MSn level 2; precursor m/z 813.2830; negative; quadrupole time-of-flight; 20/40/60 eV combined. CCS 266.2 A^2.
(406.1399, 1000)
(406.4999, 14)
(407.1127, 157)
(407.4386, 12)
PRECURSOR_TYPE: [2M-H]-. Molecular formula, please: C20H20F3N3O3. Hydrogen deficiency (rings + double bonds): 11.
